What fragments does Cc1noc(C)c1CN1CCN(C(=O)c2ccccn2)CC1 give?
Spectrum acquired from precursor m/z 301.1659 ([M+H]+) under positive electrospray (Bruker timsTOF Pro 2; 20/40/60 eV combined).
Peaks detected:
intermediate | 78.0342	105.0456	106.0296	301.1647
dominant | 68.0497	110.0608	149.0716	192.1139
Ion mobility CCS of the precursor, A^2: 169.0
